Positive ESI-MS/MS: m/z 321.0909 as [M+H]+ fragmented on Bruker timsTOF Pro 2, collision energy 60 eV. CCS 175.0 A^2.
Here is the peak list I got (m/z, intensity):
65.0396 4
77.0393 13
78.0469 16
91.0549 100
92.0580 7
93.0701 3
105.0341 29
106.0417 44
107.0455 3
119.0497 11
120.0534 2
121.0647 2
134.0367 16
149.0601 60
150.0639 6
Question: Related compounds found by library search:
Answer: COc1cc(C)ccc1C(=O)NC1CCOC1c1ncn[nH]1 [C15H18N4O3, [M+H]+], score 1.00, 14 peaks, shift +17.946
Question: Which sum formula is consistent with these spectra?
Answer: C15H16N2O4S
Question: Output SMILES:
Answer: COc1cc(C)ccc1C(=O)NC(C)c1ncc(C(=O)O)s1
